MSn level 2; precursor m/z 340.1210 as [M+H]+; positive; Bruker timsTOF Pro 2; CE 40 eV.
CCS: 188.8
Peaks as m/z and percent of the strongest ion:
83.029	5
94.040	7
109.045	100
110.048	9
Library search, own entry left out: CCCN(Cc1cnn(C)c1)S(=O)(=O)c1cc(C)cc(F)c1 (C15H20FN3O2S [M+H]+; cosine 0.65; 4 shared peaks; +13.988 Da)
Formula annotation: C17H14FN5O2
Identify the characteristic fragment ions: 109.045 = fluorobenzyl
Putative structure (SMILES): Nc1nccnc1C(=O)Nc1cccn(Cc2ccc(F)cc2)c1=O
Can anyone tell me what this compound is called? 3-amino-N-{1-[(4-fluorophenyl)methyl]-2-oxo-1,2-dihydropyridin-3-yl}pyrazine-2-carboxamide
